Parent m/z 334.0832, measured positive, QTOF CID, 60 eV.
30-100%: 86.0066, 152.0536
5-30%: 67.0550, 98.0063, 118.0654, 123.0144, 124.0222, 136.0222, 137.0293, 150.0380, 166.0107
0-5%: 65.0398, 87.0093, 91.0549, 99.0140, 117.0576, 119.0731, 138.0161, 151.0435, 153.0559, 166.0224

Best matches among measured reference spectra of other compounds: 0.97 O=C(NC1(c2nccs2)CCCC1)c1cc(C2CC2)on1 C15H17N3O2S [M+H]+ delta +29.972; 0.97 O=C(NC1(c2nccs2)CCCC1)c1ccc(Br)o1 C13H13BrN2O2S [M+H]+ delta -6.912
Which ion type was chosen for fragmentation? [M+H]+
If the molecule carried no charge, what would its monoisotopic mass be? 333.0747
Molecular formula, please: C16H13F2N3OS
Which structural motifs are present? amide; nitrile; benzene ring; thiazole; aryl fluoride
What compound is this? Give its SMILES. C1(NC(=O)c2c(F)cc(C#N)cc2F)(c2nccs2)CCCC1
